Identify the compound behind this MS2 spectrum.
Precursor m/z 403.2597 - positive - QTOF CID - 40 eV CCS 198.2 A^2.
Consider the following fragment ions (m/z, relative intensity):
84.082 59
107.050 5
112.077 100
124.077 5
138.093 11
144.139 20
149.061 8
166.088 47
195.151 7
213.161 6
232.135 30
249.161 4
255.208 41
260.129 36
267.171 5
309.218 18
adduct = [M+H]+
fragments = 309.218 C17H29N2O3+, 260.129 C15H18NO3+, 255.208 C14H27N2O2+, 232.135 C14H18NO2+, 166.088 C9H12NO2+, 144.139 C8H18NO+, 112.077 C6H10NO+, 84.082 C5H10N+
diagnostic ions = 84.082 = tetrahydropyridinium (piperidine type)
formula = C23H34N2O4
smiles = O(CCC(=O)N1CCCC(C(=O)N2CCC(OC(C)C)CC2)C1)c1ccccc1
